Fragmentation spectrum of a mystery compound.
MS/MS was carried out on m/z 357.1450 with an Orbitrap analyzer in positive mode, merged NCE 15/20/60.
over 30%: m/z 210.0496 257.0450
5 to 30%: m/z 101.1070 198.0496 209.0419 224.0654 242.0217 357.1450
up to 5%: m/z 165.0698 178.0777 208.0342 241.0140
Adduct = [M+H]+
Formula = C20H24N2S2
Smiles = CSc1ccc2c(c1)C(N1CCN(C)CC1)Cc1ccccc1S2
